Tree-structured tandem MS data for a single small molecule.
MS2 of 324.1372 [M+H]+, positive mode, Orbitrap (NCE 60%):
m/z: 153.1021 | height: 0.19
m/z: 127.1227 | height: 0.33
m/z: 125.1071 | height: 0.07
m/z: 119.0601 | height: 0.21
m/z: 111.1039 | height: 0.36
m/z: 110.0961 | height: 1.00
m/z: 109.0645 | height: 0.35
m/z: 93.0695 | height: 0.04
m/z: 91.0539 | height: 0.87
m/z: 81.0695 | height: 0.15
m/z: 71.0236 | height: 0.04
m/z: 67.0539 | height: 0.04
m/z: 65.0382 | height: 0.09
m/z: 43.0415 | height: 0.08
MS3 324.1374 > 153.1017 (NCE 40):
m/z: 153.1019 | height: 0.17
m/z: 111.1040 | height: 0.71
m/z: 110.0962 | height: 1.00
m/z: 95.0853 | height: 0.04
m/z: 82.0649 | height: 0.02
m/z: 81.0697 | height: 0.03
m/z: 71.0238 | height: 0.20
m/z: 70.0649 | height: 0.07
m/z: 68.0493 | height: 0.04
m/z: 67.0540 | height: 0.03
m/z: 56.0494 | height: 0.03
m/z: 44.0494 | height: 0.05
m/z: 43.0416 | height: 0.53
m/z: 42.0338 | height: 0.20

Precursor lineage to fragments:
C15H22N3O3S+ -(C7H9NO2S)-> C8H13N2O+
{"formula": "C15H21N3O3S", "class": "Benzene and substituted derivatives / Benzenesulfonamides", "smiles": "Cc1ccc(S(=O)(=O)NC(=O)NN2CC3CCCC3C2)cc1", "name": "gliclazide"}
